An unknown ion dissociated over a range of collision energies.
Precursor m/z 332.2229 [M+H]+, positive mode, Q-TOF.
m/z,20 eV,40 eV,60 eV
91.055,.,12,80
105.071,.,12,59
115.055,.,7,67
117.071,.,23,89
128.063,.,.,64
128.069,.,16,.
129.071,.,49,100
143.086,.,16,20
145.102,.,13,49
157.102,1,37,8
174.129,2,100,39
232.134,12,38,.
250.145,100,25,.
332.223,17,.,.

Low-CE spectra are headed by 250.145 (C14H20NO3+); high-CE spectra are headed by 129.071 (C10H9+).
1. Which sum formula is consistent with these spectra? C20H29NO3
2. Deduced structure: O=C(COC1CCCCC1)N1CCC(c2ccccc2)C(CO)C1
